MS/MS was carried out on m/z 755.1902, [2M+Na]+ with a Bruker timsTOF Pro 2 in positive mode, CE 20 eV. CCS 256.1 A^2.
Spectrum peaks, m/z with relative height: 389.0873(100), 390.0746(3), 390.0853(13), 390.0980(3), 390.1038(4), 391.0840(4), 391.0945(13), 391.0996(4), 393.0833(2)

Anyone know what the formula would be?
C15H18N4O5S
Which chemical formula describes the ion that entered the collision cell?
C30H36N8NaO10S2+
